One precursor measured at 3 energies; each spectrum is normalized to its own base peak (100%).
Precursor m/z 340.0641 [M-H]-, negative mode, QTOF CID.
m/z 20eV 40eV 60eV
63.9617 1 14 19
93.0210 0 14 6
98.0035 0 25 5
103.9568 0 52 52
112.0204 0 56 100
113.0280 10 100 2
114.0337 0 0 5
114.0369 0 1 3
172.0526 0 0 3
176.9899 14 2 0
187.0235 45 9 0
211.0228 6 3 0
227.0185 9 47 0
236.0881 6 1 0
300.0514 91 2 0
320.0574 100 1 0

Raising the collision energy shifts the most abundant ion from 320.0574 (C13H13F3NO3S-) to 112.0204 (C5H3FNO-).
{"formula": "C13H15F4NO3S", "smiles": "C(=O)(CS(=O)(=O)C(C)c1ccc(F)cc1)N(C)CC(F)(F)F"}
